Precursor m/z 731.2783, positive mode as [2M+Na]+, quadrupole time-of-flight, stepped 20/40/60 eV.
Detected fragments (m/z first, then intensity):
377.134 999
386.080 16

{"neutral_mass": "354.1440", "formula": "C17H18N6O3"}
